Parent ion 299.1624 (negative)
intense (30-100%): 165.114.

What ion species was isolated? [M-H]-
Determine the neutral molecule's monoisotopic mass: 300.1699
Elemental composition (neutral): C15H20N6O
Interpreted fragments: 165.114 C8H13N4-
Q: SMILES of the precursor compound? Cc1ccncc1NC(=O)N1CCN(C)C(c2ncc[nH]2)C1
Annotated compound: 3-(1H-imidazol-2-yl)-4-methyl-N-(4-methylpyridin-3-yl)piperazine-1-carboxamide
Instrument: Bruker timsTOF Pro 2
Energy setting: 20 eV
CCS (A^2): 193.6
